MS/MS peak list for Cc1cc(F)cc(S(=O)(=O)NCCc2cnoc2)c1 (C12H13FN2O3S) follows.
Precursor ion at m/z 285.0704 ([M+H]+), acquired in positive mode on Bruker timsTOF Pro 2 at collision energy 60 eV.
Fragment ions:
# m/z (Th),RelativeIntensity,ion
68.049,0.02,C4H6N+
83.029,1.00,
83.061,0.15,C4H7N2+
89.039,0.06,C7H5+
93.046,0.03,
94.028,0.02,C5H4NO+
95.059,0.06,C5H7N2+
109.045,0.76,C7H6F+
111.054,0.07,C5H7N2O+
111.057,0.05,
Ion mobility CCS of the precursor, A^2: 165.4
